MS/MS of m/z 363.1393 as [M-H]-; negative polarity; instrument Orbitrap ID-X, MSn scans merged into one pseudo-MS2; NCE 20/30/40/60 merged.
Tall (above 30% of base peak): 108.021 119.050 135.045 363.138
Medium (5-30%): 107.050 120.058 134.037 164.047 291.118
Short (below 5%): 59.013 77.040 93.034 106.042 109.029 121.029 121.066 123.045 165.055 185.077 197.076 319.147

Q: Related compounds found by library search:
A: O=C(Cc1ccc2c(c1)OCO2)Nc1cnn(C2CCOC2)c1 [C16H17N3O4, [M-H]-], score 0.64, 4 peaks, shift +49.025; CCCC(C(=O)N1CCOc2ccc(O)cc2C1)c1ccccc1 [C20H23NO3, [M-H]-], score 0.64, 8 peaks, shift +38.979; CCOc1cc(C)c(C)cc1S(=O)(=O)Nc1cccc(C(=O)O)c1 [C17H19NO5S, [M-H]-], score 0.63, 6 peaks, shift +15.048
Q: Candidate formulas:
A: C18H22ClFN4O (-0.1 ppm), C11H24N8O2S2 (+0.6 ppm), C23H21FO3 (-2.5 ppm); 44 CHNOPSFCl formulas within 5 ppm
Q: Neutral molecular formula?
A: C23H21FO3
Q: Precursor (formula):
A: C23H20FO3-
Q: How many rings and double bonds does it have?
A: 13
Q: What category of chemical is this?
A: Biphenyls and derivatives
Q: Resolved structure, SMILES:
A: Cc1ccc(-c2ccc(F)cc2COc2ccc(CCC(=O)O)cc2)cc1
